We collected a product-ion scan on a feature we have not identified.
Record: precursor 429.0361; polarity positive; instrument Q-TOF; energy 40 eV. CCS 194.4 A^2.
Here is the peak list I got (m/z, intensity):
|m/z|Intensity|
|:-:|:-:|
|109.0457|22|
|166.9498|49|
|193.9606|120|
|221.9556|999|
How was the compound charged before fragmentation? [M+H]+. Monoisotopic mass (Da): 428.0284. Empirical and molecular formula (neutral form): C19H14BrFN4O2. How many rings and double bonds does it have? 14. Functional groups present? amide, benzene ring, indole, aryl fluoride, aryl bromide. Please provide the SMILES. O=C(NCc1nc(Cc2ccccc2F)no1)c1cc2cc(Br)ccc2[nH]1.
